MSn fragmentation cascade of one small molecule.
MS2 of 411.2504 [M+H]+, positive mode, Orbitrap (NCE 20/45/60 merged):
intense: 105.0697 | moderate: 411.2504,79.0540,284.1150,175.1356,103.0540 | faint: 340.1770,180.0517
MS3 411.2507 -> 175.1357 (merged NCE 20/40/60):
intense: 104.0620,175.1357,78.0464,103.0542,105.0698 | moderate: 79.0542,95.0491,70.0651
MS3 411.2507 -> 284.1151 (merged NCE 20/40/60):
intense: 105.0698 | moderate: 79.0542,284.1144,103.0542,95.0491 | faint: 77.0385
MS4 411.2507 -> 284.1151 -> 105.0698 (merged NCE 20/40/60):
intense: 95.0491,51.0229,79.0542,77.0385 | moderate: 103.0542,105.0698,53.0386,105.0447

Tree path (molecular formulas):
C22H31N6O2+ -(C10H14N5O2)-> C12H17N+
C22H31N6O2+ -(C8H17N)-> C14H14N5O2+ -(C6H5N5O2)-> C8H9+
FORMULA: C22H30N6O2
CLASS: Organoheterocyclic compounds > Pteridines and derivatives
SMILES: CCCCOc1nc(N)c2c(n1)N(Cc1cccc(CN3CCCC3)c1)CC(=O)N2
NAME: Vesatolimod
